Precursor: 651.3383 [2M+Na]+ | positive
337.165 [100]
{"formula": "C17H22N4O2", "instrument": "Bruker timsTOF Pro 2", "collision_energy": "20 eV", "ccs": "247.1"}
